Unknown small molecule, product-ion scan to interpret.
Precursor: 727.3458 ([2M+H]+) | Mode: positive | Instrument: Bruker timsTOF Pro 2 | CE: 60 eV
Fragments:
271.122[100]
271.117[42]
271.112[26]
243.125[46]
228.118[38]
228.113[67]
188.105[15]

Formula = C20H21N5O2
Smiles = O=C(Nc1ccc2[nH]ncc2c1)C1CCCN(C(=O)Nc2ccccc2)C1
Name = N3-(1H-indazol-5-yl)-N1-phenylpiperidine-1,3-dicarboxamide
